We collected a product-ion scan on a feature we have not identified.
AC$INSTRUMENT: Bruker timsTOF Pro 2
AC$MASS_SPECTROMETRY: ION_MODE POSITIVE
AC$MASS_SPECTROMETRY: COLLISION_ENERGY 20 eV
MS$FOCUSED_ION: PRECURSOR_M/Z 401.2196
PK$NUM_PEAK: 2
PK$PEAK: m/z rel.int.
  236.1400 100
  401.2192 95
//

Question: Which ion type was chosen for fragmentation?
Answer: [M+H]+
Question: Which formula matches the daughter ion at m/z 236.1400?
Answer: C12H18N3O2+
Question: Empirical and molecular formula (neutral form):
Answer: C21H28N4O4
Question: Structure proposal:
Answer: COc1ccc(NC(=O)CCN2CCC(OC)(c3nc(C4CC4)no3)CC2)cc1
